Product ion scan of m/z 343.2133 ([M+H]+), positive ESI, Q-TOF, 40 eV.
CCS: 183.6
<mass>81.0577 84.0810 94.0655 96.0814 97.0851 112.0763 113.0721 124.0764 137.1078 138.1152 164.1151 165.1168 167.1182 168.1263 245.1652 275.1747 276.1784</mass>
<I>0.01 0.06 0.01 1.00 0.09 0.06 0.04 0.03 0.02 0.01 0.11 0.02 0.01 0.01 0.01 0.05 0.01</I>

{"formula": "C19H26N4O2", "groups": "amide; tertiary amine; benzene ring; pyrrolidine; pyrazole", "smiles": "Cc1cccc(OCCNC(=O)CN2CCCC2Cn2cccn2)c1"}
